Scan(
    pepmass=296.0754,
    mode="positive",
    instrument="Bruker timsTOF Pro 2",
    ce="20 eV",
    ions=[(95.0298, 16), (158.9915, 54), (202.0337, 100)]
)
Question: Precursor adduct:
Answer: [M+H]+
Question: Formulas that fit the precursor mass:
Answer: C8H14ClN5O5 (-0.8 ppm), C14H14FNO3S (+1.0 ppm), C10H14FNO8 (-7.5 ppm), C8H14ClF4N3O2 (-10.0 ppm); 43 CHNOPSFCl formulas within 10 ppm
Question: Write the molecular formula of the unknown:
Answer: C14H14FNO3S
Question: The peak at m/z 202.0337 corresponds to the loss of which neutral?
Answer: C6H6O
Question: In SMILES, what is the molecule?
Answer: O=S(=O)(NCCOc1ccccc1)c1cccc(F)c1
Question: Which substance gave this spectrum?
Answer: 3-fluoro-N-(2-phenoxyethyl)benzene-1-sulfonamide
